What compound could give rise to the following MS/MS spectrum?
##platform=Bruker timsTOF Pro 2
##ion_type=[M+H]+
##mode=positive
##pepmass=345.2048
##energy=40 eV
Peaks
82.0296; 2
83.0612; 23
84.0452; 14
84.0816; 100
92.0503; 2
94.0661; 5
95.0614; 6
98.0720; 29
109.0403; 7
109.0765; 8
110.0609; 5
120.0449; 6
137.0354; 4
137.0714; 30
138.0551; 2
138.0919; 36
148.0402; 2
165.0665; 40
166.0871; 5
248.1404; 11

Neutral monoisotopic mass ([M+H]+): 345.2048 - 1.0073 = 344.1975 Da
My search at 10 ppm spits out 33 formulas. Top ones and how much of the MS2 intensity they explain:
C15H29N4O3P -0.6 ppm, 99%
C14H25FN6O3 +0.9 ppm, 100%
C17H24N6O2 +4.2 ppm, 100%
C14H28N6O2S -5.6 ppm, 96%
Tie-break: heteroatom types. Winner C17H24N6O2 (+4.2 ppm, RDBE 9); runner-up C14H25FN6O3 needs more element kinds.
Sub-formulas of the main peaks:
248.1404 C13H18N3O2+, loss of C4H7N3
165.0665 C8H9N2O2+, loss of C9H16N4
138.0919 C8H12NO+, loss of C9H13N5O
137.0714 C7H9N2O+, loss of C10H16N4O
109.0765 C6H9N2+, loss of C11H16N4O2
98.0720 C4H8N3+, loss of C13H17N3O2
84.0816 C5H10N+, loss of C12H15N5O2; tetrahydropyridinium (piperidine type)
84.0452 C4H6NO+, loss of C13H19N5O
83.0612 C4H7N2+, loss of C13H18N4O2
So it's Cc1nc(C)n(C2CCCN(C(=O)CCc3nc(C4CC4)no3)C2)n1, which fits C17H24N6O2.
